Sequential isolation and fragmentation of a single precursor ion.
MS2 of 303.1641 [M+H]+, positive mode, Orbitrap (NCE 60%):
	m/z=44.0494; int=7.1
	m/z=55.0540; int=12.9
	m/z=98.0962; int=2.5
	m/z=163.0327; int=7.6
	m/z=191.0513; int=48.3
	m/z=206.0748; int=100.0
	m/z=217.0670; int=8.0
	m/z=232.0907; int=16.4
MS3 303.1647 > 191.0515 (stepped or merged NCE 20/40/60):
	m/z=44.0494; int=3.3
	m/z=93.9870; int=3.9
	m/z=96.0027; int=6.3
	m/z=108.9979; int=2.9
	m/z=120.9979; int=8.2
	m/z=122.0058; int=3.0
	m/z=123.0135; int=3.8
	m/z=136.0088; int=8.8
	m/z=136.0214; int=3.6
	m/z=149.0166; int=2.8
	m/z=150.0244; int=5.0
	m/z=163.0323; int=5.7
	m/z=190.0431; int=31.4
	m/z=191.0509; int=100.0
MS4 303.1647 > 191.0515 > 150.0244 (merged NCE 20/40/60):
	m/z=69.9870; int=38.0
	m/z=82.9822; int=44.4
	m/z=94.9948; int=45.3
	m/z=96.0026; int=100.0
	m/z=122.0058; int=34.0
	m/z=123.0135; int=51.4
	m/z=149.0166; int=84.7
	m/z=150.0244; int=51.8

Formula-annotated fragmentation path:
C16H23N4S+ -(C7H14N)-> C9H9N3S+ -(C2H3N)-> C7H6N2S+
Q: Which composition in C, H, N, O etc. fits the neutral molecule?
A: C16H22N4S
Q: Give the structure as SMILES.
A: CCc1cc2c(N3CCN(C4CCC4)CC3)ncnc2s1
